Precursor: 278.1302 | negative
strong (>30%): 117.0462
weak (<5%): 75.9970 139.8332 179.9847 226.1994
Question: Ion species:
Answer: [M-H]-
Question: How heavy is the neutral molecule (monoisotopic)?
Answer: 279.1372
Question: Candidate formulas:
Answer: C17H17N3O (+1.1 ppm), C9H18F5N3O (+1.7 ppm), C7H18FN9S (-5.4 ppm); 16 CHNOPSFCl formulas within 10 ppm
Question: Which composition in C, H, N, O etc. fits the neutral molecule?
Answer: C17H17N3O
Question: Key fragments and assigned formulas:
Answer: 117.0462 C7H5N2-
Question: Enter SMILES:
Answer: CCc1ccc(NC(=O)c2ccc3nccn3c2)cc1C
Question: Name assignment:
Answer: N-(4-ethyl-3-methylphenyl)imidazo[1,2-a]pyridine-6-carboxamide
Question: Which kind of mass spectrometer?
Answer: Bruker timsTOF Pro 2
Question: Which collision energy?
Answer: 40 eV
Question: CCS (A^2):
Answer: 182.7
